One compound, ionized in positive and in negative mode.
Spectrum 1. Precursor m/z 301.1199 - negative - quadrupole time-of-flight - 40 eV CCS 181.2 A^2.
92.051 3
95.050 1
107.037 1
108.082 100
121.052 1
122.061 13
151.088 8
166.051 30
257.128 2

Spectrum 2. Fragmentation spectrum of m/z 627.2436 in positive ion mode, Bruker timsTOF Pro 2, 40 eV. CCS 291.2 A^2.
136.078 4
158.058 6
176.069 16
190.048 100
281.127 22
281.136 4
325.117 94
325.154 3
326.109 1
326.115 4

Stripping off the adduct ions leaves 302.1272 from 301.1199 as [M-H]-; 302.1272 from 627.2436 as [2M+Na]+.
{"formula": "C16H18N2O4", "fragments": "from the [2M+Na]+ precursor, 325.117 C16H18N2NaO4+, 281.127 C15H18N2NaO2+, 190.048 C8H9NNaO3+, 158.058 C8H9NNaO+", "smiles": "CC(C)c1[nH]ccc1C(=O)N1CCc2occc2C1C(=O)O", "name": "5-[2-(propan-2-yl)-1H-pyrrole-3-carbonyl]-4H,5H,6H,7H-furo[3,2-c]pyridine-4-carboxylic acid"}
